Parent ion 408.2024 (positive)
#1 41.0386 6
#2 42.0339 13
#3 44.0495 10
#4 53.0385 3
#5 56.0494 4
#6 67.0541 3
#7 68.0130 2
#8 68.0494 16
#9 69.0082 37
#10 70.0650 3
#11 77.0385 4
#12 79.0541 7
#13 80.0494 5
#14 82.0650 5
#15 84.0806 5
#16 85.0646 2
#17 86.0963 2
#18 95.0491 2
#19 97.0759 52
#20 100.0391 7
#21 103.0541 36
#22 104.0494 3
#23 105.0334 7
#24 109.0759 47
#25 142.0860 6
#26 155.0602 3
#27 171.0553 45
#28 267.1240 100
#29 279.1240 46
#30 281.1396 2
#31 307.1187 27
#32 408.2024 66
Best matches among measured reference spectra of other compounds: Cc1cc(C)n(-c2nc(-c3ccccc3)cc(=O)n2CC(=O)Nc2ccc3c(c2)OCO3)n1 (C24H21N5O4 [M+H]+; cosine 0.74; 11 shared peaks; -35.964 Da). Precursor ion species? [M+H]+. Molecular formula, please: C22H25N5O3. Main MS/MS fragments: 307.1187 C17H15N4O2+; 279.1240 C16H15N4O+; 267.1240 C15H15N4O+; 171.0553 C10H7N2O+; 97.0759 C5H9N2+. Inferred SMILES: n1(CC(=O)NCC2CCCO2)c(-n2nc(C)cc2C)nc(-c2ccccc2)cc1=O. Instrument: Orbitrap ID-X, MSn scans merged into one pseudo-MS2. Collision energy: NCE 20/40/45/60 merged.
